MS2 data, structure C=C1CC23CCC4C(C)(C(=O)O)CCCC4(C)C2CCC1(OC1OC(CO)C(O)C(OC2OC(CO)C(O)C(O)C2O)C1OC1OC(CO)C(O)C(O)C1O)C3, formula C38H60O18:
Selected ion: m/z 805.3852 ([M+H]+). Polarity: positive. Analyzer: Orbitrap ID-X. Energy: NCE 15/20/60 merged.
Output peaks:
mass/charge	Relative (%)
57.0332	4
61.0281	8
69.0331	14
73.0280	3
81.0331	5
85.0281	66
87.0437	2
91.0387	3
97.0281	17
99.0437	3
109.0280	6
127.0387	15
145.0494	79
163.0600	42
271.0814	3
289.0921	8
319.2268	23
325.1129	100
